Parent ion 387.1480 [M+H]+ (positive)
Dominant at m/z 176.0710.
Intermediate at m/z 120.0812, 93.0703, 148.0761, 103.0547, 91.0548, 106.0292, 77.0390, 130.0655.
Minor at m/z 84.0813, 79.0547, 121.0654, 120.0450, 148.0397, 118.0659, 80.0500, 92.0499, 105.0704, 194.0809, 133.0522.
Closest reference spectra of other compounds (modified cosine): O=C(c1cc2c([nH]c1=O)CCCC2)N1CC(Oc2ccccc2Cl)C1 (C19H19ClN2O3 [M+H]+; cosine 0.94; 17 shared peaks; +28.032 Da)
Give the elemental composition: C21H23ClN2O3
Major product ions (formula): 176.0710 C10H10NO2+, 148.0761 C9H10NO+, 120.0812 C8H10N+, 106.0292 C6H4NO+, 103.0547 C8H7+, 93.0703 C7H9+, 91.0548 C7H7+, 77.0390 C6H5+
Record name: 3-[3-(2-chlorophenoxy)piperidine-1-carbonyl]-1,2,5,6,7,8-hexahydroquinolin-2-one
Structure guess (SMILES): O=C(c1cc2c([nH]c1=O)CCCC2)N1CCCC(Oc2ccccc2Cl)C1
Which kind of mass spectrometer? Bruker timsTOF Pro 2
Collision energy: 60 eV
Collision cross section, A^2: 186.2
